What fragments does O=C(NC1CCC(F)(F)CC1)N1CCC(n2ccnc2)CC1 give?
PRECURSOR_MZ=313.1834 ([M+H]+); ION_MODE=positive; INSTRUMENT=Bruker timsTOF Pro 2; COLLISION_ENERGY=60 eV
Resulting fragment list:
67.0544:14[C5H7+] 69.0451:44[C3H5N2+] 77.0392:16 79.0547:31[C6H7+] 82.0656:15[C5H8N+] 84.0812:100[C5H10N+] 99.0609:47[C6H8F+] 110.0602:4[C6H8NO+]
Ion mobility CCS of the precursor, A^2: 182.0
